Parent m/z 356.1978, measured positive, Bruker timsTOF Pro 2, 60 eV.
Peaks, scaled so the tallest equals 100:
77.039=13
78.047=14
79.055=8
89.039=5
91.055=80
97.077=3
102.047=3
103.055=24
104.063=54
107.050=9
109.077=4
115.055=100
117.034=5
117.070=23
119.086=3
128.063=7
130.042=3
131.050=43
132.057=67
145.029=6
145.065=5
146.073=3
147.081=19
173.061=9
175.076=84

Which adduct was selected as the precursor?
[M+H]+
What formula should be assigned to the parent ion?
C20H26N3O3+
Q: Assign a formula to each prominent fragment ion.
175.076 C11H11O2+, 115.055 C9H7+, 91.055 C7H7+
Neutral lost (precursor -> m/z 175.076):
C9H15N3O
Based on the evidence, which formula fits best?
C20H25N3O3
Structural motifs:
amide, methoxy, benzene ring, pyrazole
Best-matching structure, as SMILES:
COc1ccc(C(=O)NC2CCOC2c2cn(C)nc2C)cc1C1CC1
Any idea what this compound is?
3-cyclopropyl-N-[(2R,3S)-2-(1,3-dimethyl-1H-pyrazol-4-yl)oxolan-3-yl]-4-methoxybenzamide
